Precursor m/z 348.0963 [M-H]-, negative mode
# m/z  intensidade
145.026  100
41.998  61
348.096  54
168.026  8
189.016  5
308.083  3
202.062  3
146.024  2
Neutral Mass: 349.1038
Formula: C17H14F3N3O2
Precursor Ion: C17H13F3N3O2-
Fragments: 308.083 C17H11FN3O2-, 202.062 C10H8N3O2-, 145.026 C7H4F3-, 41.998 CNO-
Diagnostic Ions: 41.998 = cyanate
Smiles: Cn1nccc1-c1ccc(CNC(=O)c2ccccc2C(F)(F)F)o1
Instrument: Orbitrap ID-X
Collision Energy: merged NCE 20/30/60
